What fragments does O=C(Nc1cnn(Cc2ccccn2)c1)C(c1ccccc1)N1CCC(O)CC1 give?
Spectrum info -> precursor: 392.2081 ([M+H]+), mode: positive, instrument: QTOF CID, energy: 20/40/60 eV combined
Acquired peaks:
91.055:23 92.051:18 93.057:17 102.092:6 170.072:8 190.123:94 198.066:4 199.074:9 246.102:4 263.129:28 291.125:33 392.208:100
